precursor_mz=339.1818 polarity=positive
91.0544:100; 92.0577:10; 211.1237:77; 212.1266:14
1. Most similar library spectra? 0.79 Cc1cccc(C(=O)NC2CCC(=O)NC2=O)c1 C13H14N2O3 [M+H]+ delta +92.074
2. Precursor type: [M+H]+
3. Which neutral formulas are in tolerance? C19H22N4O2 (+0.7 ppm), C11H23F5N4O2 (+1.2 ppm), C17H27N2O3P (-4.2 ppm); 38 CHNOPSFCl formulas within 10 ppm
4. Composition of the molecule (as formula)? C19H22N4O2
5. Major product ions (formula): 211.1237 C14H15N2+; 91.0544 C7H7+
6. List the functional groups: amide, lactam, benzene ring, pyrazole
7. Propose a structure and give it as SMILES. O=C1CCC(C(=O)NC2CCCc3c2cnn3Cc2ccccc2)N1
8. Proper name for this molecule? N-(1-benzyl-4,5,6,7-tetrahydro-1H-indazol-4-yl)-5-oxopyrrolidine-2-carboxamide
9. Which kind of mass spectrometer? Bruker timsTOF Pro 2
10. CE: 40 eV
11. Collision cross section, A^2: 187.9
